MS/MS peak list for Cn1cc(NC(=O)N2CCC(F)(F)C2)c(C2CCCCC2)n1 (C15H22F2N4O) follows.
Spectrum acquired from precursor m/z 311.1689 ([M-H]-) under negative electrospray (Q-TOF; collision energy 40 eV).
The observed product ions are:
66.034 104 C4H4N-
84.025 347 C4H3FN-
86.041 279 C4H5FN-
95.026 999
119.026 54 C6H3N2O-
135.059 21
163.111 33
204.027 37
204.114 670 C11H14N3O-
271.157 45 C15H19N4O-
271.163 21
291.161 175 C15H20FN4O-
